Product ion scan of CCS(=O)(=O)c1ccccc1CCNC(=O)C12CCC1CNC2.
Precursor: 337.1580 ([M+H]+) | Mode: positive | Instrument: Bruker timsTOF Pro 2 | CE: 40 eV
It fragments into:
over 30%	96.081 [C6H10N+] 197.064 [C10H13O2S+] 169.032 [C8H9O2S+]
5 to 30%	214.090 [C10H16NO2S+] 94.066 [C6H8N+] 151.021 [C8H7OS+] 79.054 [C6H7+] 199.060
CCS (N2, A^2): 174.4
